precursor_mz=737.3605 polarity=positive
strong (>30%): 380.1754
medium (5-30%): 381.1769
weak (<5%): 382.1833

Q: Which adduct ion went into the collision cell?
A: [2M+Na]+
Q: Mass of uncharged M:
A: 357.1853
Q: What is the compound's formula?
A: C20H24FN3O2
Q: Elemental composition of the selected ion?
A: C40H48F2N6NaO4+
Q: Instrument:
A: Bruker timsTOF Pro 2
Q: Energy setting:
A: 40 eV
Q: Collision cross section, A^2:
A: 279.2
